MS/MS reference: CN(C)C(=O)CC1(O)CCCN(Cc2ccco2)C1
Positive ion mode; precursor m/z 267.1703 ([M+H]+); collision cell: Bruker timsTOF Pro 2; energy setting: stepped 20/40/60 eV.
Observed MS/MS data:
80.050 (3), 81.033 (100), 96.081 (6), 120.081 (4), 162.092 (5), 167.119 (4), 169.134 (3), 176.108 (18), 180.103 (4), 204.102 (5), 249.160 (45), 267.171 (50)
